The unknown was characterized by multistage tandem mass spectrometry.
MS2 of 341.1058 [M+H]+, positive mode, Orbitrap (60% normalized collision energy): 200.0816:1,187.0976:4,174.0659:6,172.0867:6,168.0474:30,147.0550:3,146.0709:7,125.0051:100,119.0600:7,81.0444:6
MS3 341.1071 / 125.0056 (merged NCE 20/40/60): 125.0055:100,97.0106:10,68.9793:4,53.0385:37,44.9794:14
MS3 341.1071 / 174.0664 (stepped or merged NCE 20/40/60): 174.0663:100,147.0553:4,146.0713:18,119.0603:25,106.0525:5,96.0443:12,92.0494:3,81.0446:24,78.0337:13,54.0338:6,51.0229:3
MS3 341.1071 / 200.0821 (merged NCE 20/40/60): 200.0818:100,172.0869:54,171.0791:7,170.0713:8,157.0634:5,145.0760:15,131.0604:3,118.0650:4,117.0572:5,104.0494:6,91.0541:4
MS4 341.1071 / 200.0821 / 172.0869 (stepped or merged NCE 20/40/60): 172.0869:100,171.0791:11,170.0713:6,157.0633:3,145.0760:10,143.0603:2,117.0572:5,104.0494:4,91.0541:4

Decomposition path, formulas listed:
C17H17N4O2S+, minus C11H12N4O gives C6H5OS+
C17H17N4O2S+, minus C8H9NOS gives C9H8N3O+
C17H17N4O2S+, minus C6H7NOS gives C11H10N3O+, minus CO gives C10H10N3+
Formula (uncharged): C17H16N4O2S. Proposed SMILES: Cc1csc(C(=O)NCCn2ccn3nc(-c4ccco4)cc23)c1.
